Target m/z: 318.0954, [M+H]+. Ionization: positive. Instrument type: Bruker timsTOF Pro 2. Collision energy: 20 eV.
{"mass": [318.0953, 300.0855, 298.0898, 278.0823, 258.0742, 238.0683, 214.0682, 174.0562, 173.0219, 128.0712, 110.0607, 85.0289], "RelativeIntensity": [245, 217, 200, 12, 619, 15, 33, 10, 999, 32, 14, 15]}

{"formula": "C14H14F3NO4", "smiles": "OC(=O)CC1CN(C(=O)c2ccccc2C(F)(F)F)CCO1"}
